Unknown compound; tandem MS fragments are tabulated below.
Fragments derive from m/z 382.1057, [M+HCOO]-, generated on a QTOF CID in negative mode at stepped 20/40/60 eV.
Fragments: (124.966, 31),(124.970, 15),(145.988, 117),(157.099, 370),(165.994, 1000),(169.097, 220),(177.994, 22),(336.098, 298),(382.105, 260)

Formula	C13H18F3N3O2S
Smiles	O=C(NCCc1nc(C(F)(F)F)cs1)NC1CCC(O)CC1
